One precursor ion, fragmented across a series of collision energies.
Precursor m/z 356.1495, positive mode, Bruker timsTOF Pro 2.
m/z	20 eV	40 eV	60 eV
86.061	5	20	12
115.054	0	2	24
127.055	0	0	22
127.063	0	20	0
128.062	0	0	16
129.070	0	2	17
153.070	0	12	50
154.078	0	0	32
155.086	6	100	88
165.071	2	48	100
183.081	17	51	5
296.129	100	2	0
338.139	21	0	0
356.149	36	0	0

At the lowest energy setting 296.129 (C18H18NO3+) is the base peak; at the highest, 165.071 (C13H9+) is.
1. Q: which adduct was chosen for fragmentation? [M+H]+
2. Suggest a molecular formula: C20H21NO5
3. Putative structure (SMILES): O=C(O)CC1COCCN1C(=O)COc1ccccc1-c1ccccc1
